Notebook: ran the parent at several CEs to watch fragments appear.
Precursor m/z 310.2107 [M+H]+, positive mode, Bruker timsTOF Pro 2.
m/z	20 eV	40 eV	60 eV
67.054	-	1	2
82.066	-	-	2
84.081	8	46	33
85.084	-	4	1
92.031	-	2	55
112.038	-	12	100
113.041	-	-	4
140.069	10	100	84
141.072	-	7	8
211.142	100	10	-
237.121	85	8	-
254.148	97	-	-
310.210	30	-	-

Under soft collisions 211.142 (C9H18F3N2+) leads; under hard collisions 112.038 (C3H5F3N+) leads.
Fragment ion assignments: 254.148 C10H19F3N3O+; 237.121 C10H16F3N2O+; 211.142 C9H18F3N2+; 140.069 C5H9F3N+; 112.038 C3H5F3N+; 92.031 C3H4F2N+; 84.081 C5H10N+
Which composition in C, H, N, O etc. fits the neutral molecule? C14H26F3N3O
Output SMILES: CCN(CC1CCN(C(=O)NC(C)(C)C)C1)CC(F)(F)F
